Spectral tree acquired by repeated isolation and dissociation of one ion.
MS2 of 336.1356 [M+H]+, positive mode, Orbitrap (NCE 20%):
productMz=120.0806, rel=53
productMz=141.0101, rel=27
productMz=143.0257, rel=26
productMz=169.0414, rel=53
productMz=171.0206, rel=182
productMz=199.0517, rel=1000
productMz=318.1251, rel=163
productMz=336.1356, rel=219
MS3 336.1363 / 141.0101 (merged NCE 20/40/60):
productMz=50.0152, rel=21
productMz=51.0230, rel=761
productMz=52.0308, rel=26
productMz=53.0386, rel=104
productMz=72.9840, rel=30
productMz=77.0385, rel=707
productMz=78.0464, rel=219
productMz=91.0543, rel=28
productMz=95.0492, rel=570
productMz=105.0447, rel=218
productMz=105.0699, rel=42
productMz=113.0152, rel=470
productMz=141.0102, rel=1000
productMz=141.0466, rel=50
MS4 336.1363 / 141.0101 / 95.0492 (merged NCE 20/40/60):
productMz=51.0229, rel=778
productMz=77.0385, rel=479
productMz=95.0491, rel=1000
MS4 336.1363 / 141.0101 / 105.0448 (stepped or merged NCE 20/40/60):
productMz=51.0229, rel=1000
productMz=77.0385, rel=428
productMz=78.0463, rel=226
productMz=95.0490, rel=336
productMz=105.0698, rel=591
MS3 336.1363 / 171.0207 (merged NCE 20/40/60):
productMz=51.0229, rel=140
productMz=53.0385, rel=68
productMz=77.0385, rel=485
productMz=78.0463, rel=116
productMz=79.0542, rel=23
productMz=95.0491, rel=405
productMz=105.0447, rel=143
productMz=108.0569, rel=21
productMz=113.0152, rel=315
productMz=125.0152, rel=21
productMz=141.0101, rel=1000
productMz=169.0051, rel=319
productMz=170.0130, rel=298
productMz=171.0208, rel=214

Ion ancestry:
C18H23ClNO3+, minus C11H17NO2 gives C7H6ClO+
C18H23ClNO3+, minus C10H15NO gives C8H8ClO2+
Question: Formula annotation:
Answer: C18H22ClNO3
Question: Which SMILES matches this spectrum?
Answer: CCOc1c(CNCC(O)c2ccccc2)cc(Cl)cc1OC
